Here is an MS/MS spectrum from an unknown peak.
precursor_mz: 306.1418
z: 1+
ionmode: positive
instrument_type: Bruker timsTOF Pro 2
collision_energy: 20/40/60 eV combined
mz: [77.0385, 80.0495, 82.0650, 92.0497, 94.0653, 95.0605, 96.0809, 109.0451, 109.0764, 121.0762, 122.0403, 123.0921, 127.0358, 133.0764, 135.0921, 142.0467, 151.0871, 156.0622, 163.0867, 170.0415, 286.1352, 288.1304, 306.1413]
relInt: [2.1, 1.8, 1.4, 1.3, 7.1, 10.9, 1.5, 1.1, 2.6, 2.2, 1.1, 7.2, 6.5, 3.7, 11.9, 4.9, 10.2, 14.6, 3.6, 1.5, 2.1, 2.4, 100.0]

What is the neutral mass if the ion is [M+H]+? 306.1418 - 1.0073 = 305.1345 Da.
Mass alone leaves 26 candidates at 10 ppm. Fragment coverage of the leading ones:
C16H17F2N3O +1.8 ppm, 100%
C13H18F3N3O2 -1.9 ppm, 96%
C10H19N5O6 +3.2 ppm, 88%
C11H20FN5O2S +7.7 ppm, 90%
C13H21F2N3OS -9.2 ppm, 96%
C16H17F2N3O explains the most fragment signal, so it is taken as the formula (+1.8 ppm, 9 rings plus double bonds).
Key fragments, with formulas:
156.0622 C8H8F2N+, loss of C8H10N2O
151.0871 C8H11N2O+, loss of C8H7F2N
142.0467 C7H6F2N+, loss of C9H12N2O
135.0921 C8H11N2+, loss of C8H7F2NO
133.0764 C8H9N2+, loss of C8H9F2NO
127.0358 C7H5F2+, loss of C9H13N3O
123.0921 C7H11N2+, loss of C9H7F2NO
95.0605 C5H7N2+, loss of C11H11F2NO
94.0653 C6H8N+, loss of C10H10F2N2O
Putative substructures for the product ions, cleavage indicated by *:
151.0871 *C(=O)C1CCc2cnc(*)n2C1
142.0467 *Nc1cccc(C(F)F)c1
135.0921 *C1CCc2cnc(C)n2C1
133.0764 *C1CCc2cnc(C)n2C1
We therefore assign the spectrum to Cc1ncc2n1CC(C(=O)Nc1cccc(C(F)F)c1)CC2, a compound of formula C16H17F2N3O.
